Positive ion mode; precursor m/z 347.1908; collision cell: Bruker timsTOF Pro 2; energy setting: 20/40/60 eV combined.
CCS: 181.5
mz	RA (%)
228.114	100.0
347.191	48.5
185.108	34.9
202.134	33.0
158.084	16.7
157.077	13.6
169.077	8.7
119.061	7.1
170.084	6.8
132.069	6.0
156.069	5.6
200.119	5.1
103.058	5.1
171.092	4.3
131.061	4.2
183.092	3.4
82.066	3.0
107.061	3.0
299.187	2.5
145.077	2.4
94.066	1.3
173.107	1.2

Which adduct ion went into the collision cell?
[M+H]+
Molecular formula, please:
C18H26N4OS
Identify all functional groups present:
urea, thioether, benzene ring, piperidine, imidazole
What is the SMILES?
CCC(CSC)NC(=O)N1CCC(c2nc3ccccc3[nH]2)CC1
Can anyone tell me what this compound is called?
4-(1H-1,3-benzodiazol-2-yl)-N-[1-(methylsulfanyl)butan-2-yl]piperidine-1-carboxamide
